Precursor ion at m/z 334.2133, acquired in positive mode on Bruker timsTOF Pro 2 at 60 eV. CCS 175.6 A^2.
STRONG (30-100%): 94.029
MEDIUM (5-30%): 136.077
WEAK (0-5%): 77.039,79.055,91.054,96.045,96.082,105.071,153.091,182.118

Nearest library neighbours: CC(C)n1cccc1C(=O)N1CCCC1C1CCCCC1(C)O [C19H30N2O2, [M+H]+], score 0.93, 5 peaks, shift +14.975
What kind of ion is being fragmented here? [M+H]+
Candidate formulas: C18H27N3O3 (+2.3 ppm), C11H24FN9O2 (+7.0 ppm), C18H30ClF2N (+7.6 ppm); 18 CHNOPSFCl formulas within 10 ppm
Candidate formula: C18H27N3O3
Structure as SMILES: CC(C)n1cccc1C(=O)N1CCC(C2OCCC2C(N)=O)CC1
